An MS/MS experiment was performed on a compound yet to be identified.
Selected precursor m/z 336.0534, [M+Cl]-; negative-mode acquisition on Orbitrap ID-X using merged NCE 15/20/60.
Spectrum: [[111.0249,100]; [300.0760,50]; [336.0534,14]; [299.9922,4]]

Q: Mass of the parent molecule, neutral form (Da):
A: 301.0838
Q: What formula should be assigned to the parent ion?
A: C13H11ClF4N3O-
Q: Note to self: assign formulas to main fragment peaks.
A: 300.0760 C13H10F4N3O-; 111.0249 C6H4FO-
Q: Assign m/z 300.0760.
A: C13H10F4N3O-
Q: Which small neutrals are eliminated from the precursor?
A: ClH (hydrogen chloride) to 300.0760
Q: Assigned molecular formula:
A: C13H11F4N3O
Q: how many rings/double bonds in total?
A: 8
Q: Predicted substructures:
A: benzene ring, pyrimidine, trifluoromethyl, aryl fluoride
Q: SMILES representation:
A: Fc1ccc(OCCNc2cc(C(F)(F)F)ncn2)cc1
